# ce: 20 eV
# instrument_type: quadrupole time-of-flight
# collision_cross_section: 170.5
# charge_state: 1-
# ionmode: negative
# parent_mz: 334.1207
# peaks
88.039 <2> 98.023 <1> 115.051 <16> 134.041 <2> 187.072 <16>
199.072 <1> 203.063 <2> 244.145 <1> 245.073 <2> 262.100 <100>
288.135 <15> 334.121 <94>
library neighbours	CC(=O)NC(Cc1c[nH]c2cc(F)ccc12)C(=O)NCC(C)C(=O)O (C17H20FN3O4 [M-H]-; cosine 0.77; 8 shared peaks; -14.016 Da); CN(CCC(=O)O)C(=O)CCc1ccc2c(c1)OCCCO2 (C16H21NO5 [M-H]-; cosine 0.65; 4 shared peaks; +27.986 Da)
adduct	[M-H]-
neutral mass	335.1281
candidate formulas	C16H18FN3O4 (-0.5 ppm), C17H22NO4P (-2.0 ppm), C17H19F2N3S (+3.6 ppm), C11H24F2NO6P (-8.8 ppm); 59 CHNOPSFCl formulas within 10 ppm
formula	C16H18FN3O4
fragments	262.100 C13H13FN3O2-, 187.072 C7H11N2O4-, 115.051 C4H7N2O2-
smiles	CC(=O)NC(Cc1c[nH]c2cc(F)ccc12)C(=O)NCCC(=O)O
name	3-[2-acetamido-3-(6-fluoro-1H-indol-3-yl)propanamido]propanoic acid
